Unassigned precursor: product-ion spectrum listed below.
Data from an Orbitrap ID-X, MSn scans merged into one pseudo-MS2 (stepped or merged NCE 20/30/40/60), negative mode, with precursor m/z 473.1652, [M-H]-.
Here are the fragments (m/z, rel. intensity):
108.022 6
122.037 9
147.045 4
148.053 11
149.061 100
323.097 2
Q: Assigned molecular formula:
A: C21H30O12
Q: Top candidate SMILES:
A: C=CCc1ccc(OC2OC(COC3OC(CO)C(O)C(O)C3O)C(O)C(O)C2O)c(O)c1
